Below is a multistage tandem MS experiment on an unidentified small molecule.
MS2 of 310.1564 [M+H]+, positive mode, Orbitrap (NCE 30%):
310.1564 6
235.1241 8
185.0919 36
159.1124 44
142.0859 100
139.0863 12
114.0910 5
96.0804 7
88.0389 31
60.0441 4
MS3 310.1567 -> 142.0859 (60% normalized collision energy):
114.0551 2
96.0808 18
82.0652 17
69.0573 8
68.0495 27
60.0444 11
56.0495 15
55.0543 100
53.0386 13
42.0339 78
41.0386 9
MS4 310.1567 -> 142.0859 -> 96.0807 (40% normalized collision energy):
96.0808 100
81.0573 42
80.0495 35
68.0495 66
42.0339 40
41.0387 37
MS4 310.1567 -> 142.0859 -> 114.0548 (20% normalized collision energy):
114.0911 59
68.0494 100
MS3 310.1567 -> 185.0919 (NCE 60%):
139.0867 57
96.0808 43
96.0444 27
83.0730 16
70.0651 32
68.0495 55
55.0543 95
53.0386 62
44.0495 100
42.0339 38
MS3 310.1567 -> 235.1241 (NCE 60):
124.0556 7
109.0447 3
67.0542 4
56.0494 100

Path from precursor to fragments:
C15H21FN3O3+ -(C8H9FN2O)-> C7H12NO2+ -(CH2O2)-> C6H10N+
C15H21FN3O3+ -(C8H9FN2O)-> C7H12NO2+ -(C2H4)-> C5H8NO2+
C15H21FN3O3+ -(C7H8FN)-> C8H13N2O3+
C15H21FN3O3+ -(C2H5NO2)-> C13H16FN2O+
Formula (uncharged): C15H20FN3O3. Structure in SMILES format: C(=O)(Nc1cc(C)cc(F)c1)NC1CCN(CC(=O)O)CC1.
